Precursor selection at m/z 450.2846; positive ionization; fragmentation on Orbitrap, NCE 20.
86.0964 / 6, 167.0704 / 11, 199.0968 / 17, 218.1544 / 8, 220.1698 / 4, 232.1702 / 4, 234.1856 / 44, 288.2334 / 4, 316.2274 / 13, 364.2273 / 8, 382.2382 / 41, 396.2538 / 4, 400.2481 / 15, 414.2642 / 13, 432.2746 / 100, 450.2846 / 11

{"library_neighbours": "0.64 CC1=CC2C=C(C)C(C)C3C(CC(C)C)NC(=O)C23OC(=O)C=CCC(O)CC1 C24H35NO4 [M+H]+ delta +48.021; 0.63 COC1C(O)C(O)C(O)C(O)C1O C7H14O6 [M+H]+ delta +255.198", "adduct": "[M+H]+", "formula": "C25H39NO6", "fragments": "432.2746 C25H38NO5+; 414.2642 C25H36NO4+; 400.2481 C24H34NO4+; 382.2382 C24H32NO3+; 316.2274 C20H30NO2+; 234.1856 C15H24NO+; 199.0968 C10H15O4+; 167.0704 C9H11O3+", "class": "Organoheterocyclic compounds > Isoindoles and derivatives > Isoindolines", "smiles": "COC(=O)C=CC(O)C(O)CCC(C)=CC1C=C(C)C(C)C2C(CC(C)C)NC(=O)C12O", "name": "Amiaspochalasin I"}
